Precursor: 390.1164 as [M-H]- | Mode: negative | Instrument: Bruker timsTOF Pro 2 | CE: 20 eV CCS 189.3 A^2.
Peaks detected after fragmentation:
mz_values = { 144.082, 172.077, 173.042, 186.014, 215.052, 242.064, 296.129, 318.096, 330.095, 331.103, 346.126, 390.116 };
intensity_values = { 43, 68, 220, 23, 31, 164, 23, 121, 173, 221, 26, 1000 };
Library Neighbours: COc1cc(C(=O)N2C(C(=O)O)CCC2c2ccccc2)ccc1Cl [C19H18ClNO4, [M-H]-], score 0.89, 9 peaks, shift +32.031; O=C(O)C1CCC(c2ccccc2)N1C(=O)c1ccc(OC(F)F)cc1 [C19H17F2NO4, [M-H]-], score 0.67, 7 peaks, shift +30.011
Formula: C20H19F2NO5
Fragments: 330.095 C18H14F2NO3-, 318.096 C17H14F2NO3-, 242.064 C11H10F2NO3-, 173.042 C8H7F2O2-, 172.077 C11H10NO-
Rdbe: 11
Smiles: C(=O)(c1ccc(OC(F)F)c(OC)c1)N1C(C(=O)O)CCC1c1ccccc1
